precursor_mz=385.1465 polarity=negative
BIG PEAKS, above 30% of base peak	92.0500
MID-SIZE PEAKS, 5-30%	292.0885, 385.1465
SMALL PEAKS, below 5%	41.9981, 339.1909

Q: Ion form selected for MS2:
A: [M-H]-
Q: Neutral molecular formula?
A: C23H19FN4O
Q: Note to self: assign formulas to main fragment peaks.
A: 92.0500 C6H6N-
Q: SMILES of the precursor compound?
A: O=C(Cc1cccnc1)NCc1cn(-c2ccccc2)nc1-c1ccc(F)cc1
Q: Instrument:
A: Orbitrap ID-X
Q: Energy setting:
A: merged NCE 20/60
